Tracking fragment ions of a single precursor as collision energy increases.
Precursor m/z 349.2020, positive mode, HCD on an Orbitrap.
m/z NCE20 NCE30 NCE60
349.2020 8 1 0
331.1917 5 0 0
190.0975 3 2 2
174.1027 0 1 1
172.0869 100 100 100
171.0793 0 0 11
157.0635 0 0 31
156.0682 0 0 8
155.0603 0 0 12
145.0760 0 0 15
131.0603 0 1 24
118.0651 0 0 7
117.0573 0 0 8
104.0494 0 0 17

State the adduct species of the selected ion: [M+H]+. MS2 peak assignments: 172.0869 C10H10N3+, 157.0635 C9H7N3+, 155.0603 C10H7N2+, 104.0494 C7H6N+. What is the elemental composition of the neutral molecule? C21H24N4O. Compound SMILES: Cn1cc(CNCC2(O)CCCc3ccccc32)c(-c2ccncc2)n1.
